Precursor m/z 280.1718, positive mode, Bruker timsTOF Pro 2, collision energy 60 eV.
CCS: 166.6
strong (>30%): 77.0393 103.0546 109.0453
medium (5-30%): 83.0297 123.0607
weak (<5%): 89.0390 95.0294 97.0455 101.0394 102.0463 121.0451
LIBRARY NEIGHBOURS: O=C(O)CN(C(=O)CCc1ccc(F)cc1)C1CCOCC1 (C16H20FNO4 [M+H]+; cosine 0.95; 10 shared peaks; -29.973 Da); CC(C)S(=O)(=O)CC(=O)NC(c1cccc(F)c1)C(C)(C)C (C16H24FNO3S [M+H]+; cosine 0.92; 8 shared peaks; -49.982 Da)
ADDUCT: [M+H]+
NEUTRAL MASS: 279.1635
CANDIDATE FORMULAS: C8H21N7O4 (-3.5 ppm), C16H22FNO2 (+3.8 ppm), C16H25NOS (-4.2 ppm), C19H21NO (+7.9 ppm), C11H20F3N5 (-9.2 ppm); 10 CHNOPSFCl formulas within 10 ppm
FORMULA: C16H22FNO2
FRAGMENTS: 109.0453 C7H6F+, 97.0455 C6H6F+
GROUPS: amide; benzene ring; aryl fluoride
SMILES: CC(C)(C)C(NC(=O)C1CCOC1)c1cccc(F)c1
